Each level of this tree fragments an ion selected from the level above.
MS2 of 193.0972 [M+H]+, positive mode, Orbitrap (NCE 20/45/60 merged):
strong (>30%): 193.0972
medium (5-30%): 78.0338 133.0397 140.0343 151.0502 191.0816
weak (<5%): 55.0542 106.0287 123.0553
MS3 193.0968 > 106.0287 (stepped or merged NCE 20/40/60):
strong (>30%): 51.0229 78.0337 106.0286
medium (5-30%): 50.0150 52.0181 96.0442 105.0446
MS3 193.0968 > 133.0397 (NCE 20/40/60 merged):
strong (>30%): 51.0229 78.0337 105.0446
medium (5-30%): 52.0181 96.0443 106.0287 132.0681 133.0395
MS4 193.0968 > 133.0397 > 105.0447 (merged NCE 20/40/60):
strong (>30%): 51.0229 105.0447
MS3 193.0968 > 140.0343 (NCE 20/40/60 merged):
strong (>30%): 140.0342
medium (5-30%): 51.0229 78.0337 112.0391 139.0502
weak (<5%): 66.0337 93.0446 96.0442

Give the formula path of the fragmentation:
C10H13N2O2+ -(C4H9NO)-> C6H4NO+
C10H13N2O2+ -(C3H8O)-> C7H5N2O+ -(CO)-> C6H5N2+
- What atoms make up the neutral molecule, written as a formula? C10H12N2O2
- Molecular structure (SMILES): c1cc(N2CCCC2)ncc1C(=O)O
